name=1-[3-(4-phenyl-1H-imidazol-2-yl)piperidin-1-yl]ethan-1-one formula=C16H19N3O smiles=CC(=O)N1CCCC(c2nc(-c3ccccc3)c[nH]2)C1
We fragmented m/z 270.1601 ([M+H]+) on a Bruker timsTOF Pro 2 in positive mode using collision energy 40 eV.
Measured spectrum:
5 to 30%: 70.0657 [C4H8N+] 84.0812 [C5H10N+] 118.0656 [C8H8N+] 145.0764 [C9H9N2+] 157.0764 [C10H9N2+] 158.0837 [C10H10N2+] 195.0923 [C13H11N2+] 196.0999 [C13H12N2+] 197.1070 [C13H13N2+] 198.1147 [C13H14N2+] 270.1605 [C16H20N3O+] | over 30%: 159.0921 [C10H11N2+] 171.0921 [C11H11N2+] 199.1235 [C13H15N2+] 211.1236 [C14H15N2+] 228.1501 [C14H18N3+]
